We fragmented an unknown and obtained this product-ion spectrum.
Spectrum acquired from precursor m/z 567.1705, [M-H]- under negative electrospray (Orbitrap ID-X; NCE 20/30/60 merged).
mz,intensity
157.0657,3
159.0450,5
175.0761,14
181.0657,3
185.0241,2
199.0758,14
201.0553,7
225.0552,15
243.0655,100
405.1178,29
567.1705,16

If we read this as [M-H]-, the neutral should be 567.1705 + 1.0073 = 568.1778 Da.
With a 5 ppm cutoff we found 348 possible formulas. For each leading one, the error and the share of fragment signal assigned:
C27H33FO10S -0.1 ppm, 100%
C23H24N10O8 -0.1 ppm, 100%
C31H28N4O5S -0.5 ppm, 100%
C26H32O14 -2.5 ppm, 100%
Tie-break: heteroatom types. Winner C26H32O14 (-2.5 ppm, RDBE 11); runner-up C23H24N10O8 needs more element kinds.
Observed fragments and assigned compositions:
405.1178 C20H21O9-, loss of an anhydrohexose (C6H10O5)
243.0655 C14H11O4-, loss of C12H20O10
225.0552 C14H9O3-, loss of C12H22O11
201.0553 C12H9O3-, loss of C14H22O11
199.0758 C13H11O2-, loss of C13H20O12
181.0657 C13H9O-, loss of C13H22O13
159.0450 C10H7O2-, loss of C16H24O12
Which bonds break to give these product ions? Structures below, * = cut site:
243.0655 *Oc1cc(O)cc(C=Cc2ccc(O*)cc2O)c1
Assign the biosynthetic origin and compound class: Shikimates and Phenylpropanoids > Stilbenoids > Monomeric stilbenes
What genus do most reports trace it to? Morus
Confirmed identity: Mulberroside A, C26H32O14, OCC1OC(Oc2cc(O)cc(C=Cc3ccc(OC4OC(CO)C(O)C(O)C4O)cc3O)c2)C(O)C(O)C1O
